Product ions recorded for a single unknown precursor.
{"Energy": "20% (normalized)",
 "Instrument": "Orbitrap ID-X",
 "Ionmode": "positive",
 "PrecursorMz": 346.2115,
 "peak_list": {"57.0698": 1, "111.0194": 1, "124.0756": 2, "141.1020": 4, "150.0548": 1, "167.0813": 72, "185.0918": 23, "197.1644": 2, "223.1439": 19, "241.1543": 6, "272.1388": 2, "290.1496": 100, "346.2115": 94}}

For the [M+H]+ case the neutral comes to 346.2115 - 1.0073 = 345.2042 Da.
Got 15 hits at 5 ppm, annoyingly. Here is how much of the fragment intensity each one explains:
C9H25F2N9O3 -1.8 ppm, 56%
C17H29F2N3S -2.3 ppm, 56%
C19H27N3O3 -2.9 ppm, 100%
C10H29FN7O3P -3.3 ppm, 56%
C11H29ClFN7O2 -3.8 ppm, 52%
The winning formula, C19H27N3O3, shows a -2.9 ppm deviation and RDBE 8.
Fragment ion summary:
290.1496 C15H20N3O3+, loss of butene (C4H8)
223.1439 C12H19N2O2+, loss of C7H9NO
167.0813 C8H11N2O2+, loss of C11H17NO
141.1020 C7H13N2O+, loss of C12H15NO2
Interpreted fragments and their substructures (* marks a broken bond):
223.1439 *C(=O)c1cn(CC(C)C)nc1OCC(C)C
Match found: C19H27N3O3 / COc1cccc(NC(=O)c2cn(CC(C)C)nc2OCC(C)C)c1
